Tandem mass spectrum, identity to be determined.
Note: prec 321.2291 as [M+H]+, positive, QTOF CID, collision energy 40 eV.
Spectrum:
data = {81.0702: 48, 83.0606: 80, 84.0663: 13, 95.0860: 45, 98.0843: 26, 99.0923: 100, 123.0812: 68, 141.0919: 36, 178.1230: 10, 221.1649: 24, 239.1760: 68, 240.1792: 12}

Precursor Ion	C17H29N4O2+
Formula	C17H28N4O2
Groups	amide, tertiary amine, piperazine, imidazole
Smiles	CC1CCC(CCC(=O)N2CCN(C)C(c3nccn3C)C2)O1
Name	1-[4-methyl-3-(1-methyl-1H-imidazol-2-yl)piperazin-1-yl]-3-(5-methyloxolan-2-yl)propan-1-one
